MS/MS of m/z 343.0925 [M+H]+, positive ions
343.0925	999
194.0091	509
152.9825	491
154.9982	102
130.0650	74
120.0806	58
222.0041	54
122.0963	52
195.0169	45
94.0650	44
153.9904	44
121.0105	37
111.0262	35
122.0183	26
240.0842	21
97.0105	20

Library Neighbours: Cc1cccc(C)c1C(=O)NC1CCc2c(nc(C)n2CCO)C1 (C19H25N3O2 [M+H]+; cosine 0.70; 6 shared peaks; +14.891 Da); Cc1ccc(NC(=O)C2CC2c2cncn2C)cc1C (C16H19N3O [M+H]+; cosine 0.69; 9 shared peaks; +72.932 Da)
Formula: C18H18N2OS2
Smiles: CCc1ccccc1NC(=O)Cc1sc(C)nc1-c1cccs1
Instrument: Orbitrap ID-X
Collision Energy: stepped or merged NCE 20/45/60
